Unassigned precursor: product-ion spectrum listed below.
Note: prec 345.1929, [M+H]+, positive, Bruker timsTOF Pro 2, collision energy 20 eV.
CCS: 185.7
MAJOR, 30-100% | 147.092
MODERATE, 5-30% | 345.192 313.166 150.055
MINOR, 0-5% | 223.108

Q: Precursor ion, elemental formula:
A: C18H25N4O3+
Q: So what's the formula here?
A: C18H24N4O3
Q: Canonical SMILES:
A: COc1nc(C)ccc1C(=O)N1CC(OC)CC1c1nc(C)c(C)[nH]1
